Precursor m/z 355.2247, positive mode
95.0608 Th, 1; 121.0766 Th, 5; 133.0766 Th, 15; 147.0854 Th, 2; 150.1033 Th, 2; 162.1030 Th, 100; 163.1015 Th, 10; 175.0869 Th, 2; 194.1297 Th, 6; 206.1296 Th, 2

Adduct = [M+H]+
Candidate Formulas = C11H28ClFN10 (+0.9 ppm), C19H26N6O (+1.7 ppm), C21H32F2S (-5.2 ppm), C16H30N6OS (-7.8 ppm), C18H33F3OS (-8.5 ppm); 35 CHNOPSFCl formulas within 10 ppm
Formula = C19H26N6O
Fragments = 194.1297 C10H16N3O+; 163.1015 C10H13NO+; 162.1030 C9H12N3+; 133.0766 C8H9N2+; 121.0766 C7H9N2+
Smiles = Cc1cc(NCC2CCC(=O)N(C)C2c2cnn(C)c2)nc(C2CC2)n1
Instrument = Bruker timsTOF Pro 2
Collision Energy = 40 eV
Ccs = 190.8
